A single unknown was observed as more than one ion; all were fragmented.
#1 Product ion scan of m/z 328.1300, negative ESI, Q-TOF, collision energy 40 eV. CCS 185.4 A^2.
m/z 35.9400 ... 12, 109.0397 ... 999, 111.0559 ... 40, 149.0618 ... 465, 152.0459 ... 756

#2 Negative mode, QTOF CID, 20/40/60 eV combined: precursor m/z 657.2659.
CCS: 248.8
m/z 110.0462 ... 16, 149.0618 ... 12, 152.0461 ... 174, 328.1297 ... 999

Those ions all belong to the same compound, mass 329.1373 from 328.1300 as [M-H]-; 329.1366 from 657.2659 as [2M-H]-.
1. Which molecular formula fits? C17H19N3O4
2. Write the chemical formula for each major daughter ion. from the [M-H]- precursor, 152.0459 C6H6N3O2-, 149.0618 C9H9O2-, 111.0559 C5H7N2O-, 109.0397 C5H5N2O-
3. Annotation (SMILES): CC(NC(=O)c1ccc(=O)n(C)n1)C(Cc1ccccc1)C(=O)O
